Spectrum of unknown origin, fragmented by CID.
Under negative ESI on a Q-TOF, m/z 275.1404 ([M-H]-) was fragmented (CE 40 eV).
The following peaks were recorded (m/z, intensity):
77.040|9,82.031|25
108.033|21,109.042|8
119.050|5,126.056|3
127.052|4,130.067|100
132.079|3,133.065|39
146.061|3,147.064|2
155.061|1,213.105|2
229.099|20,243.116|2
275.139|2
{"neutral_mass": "276.1474", "precursor_ion": "C15H19N2O3-", "fragments": "229.099 C13H13N2O2-; 133.065 C9H9O-; 130.067 C9H8N-; 108.033 C5H4N2O-; 82.031 C4H4NO-", "formula": "C15H20N2O3", "rdbe": "7", "groups": "amide; lactam; methoxy; benzene ring", "smiles": "COCC(C)(NC(=O)C1CCC(=O)N1)c1ccccc1"}
